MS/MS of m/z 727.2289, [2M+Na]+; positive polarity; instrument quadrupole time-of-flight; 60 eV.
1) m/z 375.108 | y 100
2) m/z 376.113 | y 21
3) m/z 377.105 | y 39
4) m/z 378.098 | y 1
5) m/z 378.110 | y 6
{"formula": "C17H21ClN2O4", "fragments": "375.108 C17H21ClN2NaO4+"}
